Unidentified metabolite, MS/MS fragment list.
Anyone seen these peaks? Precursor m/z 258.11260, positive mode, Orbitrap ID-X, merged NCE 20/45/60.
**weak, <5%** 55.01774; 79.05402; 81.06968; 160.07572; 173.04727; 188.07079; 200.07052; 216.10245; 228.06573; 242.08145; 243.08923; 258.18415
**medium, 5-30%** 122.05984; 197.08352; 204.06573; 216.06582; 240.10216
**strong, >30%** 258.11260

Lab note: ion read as [M+H]+, so M = 258.11260 - 1.0073 = 257.1053 Da.
Of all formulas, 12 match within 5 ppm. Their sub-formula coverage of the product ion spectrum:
C6H17FN5O3P +0.1 ppm, 93%
C15H15NO3 +0.5 ppm, 100%
C7H17ClFN5O2 -0.6 ppm, 70%
C15H15NO3 accounts for the largest share of fragment intensity and is selected (+0.5 ppm, RDBE 9).
Annotated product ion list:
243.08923 C14H13NO3+, loss of a methyl radical (CH3)
240.10216 C15H14NO2+, loss of water (H2O)
216.06582 C12H10NO3+, loss of C3H6
197.08352 C13H11NO+, loss of C2H5O2
188.07079 C11H10NO2+, loss of C4H6O
The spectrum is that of Haplamine, C15H15NO3, SMILES COc1ccc2[nH]c(=O)c3c(c2c1)OC(C)(C)C=C3.
